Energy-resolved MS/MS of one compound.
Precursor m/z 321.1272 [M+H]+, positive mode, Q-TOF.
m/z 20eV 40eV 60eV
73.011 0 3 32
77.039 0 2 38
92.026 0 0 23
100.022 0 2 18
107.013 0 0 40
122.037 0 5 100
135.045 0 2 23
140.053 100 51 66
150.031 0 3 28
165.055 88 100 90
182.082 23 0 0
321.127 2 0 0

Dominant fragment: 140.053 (C7H10NS+) at low energy, 122.037 (C7H6O2+) at high energy.
formula: C16H20N2O3S
smiles: COc1ccc(C(=O)NC(C)(C)c2ncc(C)s2)c(OC)c1
name: 2,4-dimethoxy-N-[2-(5-methyl-1,3-thiazol-2-yl)propan-2-yl]benzamide
